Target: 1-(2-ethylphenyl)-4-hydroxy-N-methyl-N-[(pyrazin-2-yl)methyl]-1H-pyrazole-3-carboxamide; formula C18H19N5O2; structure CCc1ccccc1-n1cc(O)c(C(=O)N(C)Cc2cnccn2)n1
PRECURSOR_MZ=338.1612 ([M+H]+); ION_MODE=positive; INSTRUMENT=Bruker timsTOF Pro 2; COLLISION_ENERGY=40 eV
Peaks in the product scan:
# mz	intensity (%)
81.0450	3.8
93.0452	4.5
117.0578	2.7
119.0733	2.5
124.0876	19.1
132.0814	14.9
215.0822	100.0
